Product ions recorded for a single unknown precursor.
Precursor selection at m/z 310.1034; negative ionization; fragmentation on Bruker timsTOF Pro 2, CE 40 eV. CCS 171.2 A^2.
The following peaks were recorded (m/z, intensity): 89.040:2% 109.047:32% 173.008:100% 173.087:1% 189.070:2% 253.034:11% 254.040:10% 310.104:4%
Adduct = [M-H]-
Fragments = 253.034 C10H8FN3O2S-; 173.008 C7H6FO2S-; 109.047 C7H6F-
Formula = C14H18FN3O2S
Smiles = S(=O)(=O)(Nc1cnn(C(C)(C)C)c1)c1cccc(F)c1C
